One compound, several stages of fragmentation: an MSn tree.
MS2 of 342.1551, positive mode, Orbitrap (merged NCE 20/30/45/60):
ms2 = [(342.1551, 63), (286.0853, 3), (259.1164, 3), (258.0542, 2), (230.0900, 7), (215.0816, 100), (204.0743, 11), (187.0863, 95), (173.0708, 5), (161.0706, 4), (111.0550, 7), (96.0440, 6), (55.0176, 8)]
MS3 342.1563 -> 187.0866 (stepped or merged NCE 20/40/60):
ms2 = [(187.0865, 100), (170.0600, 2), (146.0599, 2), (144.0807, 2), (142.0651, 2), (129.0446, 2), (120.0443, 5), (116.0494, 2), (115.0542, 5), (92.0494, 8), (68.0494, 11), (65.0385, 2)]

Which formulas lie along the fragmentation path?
C17H20N5O3+ -(C6H9N3O2)-> C11H11N2O+
- Ion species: [M+H]+
- Which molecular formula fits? C17H19N5O3
- Which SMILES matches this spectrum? Cc1noc(CCNC(=O)CCCc2nc(=O)c3ccccc3[nH]2)n1
